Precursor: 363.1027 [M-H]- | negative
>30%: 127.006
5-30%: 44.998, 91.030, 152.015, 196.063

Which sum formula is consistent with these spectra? C17H18ClFN4O2. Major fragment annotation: 152.015 C7H3FNO2-; 91.030 C5H3N2-. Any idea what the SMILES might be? COc1ccc(NC(=O)N2CCN(c3ccncc3Cl)CC2)cc1F. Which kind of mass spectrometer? Orbitrap ID-X. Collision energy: NCE 60.
